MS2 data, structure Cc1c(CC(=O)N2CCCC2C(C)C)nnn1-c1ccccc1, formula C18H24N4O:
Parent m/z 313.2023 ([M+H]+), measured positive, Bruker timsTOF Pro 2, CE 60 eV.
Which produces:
144.082|100 143.074|58 77.039|51 84.081|44 130.066|30 98.097|29 115.055|26 128.050|25 103.055|23 118.066|17 127.055|16 117.058|15
